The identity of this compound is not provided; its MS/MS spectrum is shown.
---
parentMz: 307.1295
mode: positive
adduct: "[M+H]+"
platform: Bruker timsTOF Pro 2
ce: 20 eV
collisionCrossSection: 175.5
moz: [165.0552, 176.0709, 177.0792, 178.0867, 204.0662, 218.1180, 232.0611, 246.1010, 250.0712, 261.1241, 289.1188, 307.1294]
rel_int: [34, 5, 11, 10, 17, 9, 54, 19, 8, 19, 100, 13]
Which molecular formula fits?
C15H18N2O5
Predicted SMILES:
COc1ccc(OC)c(-c2cc(C(=O)NCC(C)O)no2)c1
